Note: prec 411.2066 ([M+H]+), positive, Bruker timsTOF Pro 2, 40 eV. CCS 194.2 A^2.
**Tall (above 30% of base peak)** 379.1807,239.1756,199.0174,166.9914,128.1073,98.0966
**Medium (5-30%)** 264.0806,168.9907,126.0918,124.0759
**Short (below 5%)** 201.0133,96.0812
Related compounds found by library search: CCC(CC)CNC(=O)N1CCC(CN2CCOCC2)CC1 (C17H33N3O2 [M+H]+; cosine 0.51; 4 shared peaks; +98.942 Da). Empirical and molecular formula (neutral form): C19H30N4O4S. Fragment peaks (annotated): 199.0174 C7H7N2O3S+; 166.9914 C6H3N2O2S+; 128.1073 C7H14NO+. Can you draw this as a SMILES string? COC(=O)c1c(C)nsc1NC(=O)N1CCC(CN2CC(C)OC(C)C2)CC1.
